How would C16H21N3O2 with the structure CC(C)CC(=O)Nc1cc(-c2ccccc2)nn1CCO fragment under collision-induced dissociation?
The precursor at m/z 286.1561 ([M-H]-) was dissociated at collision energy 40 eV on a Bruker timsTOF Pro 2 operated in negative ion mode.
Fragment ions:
m/z;intensità
101.0610;4.9
143.0625;2.4
157.0677;65.5
158.0722;100.0
170.0723;12.8
172.0881;65.8
184.0505;16.9
184.0881;33.6
224.1185;4.3
242.1298;10.2
256.1459;24.3
268.1451;41.2
Ion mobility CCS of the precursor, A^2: 175.0
